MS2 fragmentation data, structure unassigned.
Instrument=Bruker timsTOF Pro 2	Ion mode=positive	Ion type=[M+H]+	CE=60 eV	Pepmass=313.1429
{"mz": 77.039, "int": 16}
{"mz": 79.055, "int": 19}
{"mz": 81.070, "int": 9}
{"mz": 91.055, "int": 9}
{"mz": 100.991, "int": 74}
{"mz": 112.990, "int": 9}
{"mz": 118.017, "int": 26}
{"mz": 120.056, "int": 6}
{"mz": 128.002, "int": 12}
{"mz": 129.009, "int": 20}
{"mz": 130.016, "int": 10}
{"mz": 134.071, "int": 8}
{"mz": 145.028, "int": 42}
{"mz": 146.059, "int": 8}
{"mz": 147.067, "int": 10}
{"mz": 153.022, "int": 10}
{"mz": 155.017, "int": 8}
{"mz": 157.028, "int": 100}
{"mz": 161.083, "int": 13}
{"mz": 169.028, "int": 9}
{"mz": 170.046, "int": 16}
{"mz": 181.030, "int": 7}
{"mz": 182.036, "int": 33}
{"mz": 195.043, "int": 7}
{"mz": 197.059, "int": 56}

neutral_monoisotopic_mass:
312.1353
Determine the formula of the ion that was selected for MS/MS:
C14H22ClN4O2+
Which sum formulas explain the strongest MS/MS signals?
145.028 C4H6ClN4+; 79.055 C6H7+; 77.039 C6H5+
The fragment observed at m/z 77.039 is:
C6H5+
What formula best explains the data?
C14H21ClN4O2
Functional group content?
alcohol, aniline nitrogen, pyrrolidine, pyrimidine, aryl chloride
Tentative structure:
c1(N)ncnc(N2CCCC2C2COCCC2(C)O)c1Cl
